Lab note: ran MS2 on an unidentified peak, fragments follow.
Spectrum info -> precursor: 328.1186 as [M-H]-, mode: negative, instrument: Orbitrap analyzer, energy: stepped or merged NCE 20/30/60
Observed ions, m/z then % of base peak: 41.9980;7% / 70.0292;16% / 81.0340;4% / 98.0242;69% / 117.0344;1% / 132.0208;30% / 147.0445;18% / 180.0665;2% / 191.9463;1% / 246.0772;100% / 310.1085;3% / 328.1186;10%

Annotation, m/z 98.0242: C4H4NO2-. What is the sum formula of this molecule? C18H19NO5. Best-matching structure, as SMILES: COc1cccc2cc(C(=O)NCC(C)(O)Cc3ccco3)oc12.
